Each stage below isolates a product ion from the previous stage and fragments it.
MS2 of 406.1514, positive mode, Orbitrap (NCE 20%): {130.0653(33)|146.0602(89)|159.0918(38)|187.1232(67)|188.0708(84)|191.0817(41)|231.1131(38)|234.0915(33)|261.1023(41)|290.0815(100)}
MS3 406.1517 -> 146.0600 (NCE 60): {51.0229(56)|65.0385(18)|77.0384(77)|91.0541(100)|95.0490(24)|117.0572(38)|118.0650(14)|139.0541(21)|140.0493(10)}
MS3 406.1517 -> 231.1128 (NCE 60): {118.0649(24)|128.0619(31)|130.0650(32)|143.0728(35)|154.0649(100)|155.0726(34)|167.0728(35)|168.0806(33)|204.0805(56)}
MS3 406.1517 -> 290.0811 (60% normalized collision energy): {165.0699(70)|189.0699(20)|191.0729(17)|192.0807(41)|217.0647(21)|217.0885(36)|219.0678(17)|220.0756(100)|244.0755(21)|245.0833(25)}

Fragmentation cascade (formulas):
C21H20N5O4+ -(C8H5N3O2)-> C13H15N2O2+
Adduct	[M+H]+
Formula	C21H19N5O4
Smiles	CC(C(=O)NC(Cc1c[nH]c2ccccc12)C(=O)O)n1nnc2ccccc2c1=O
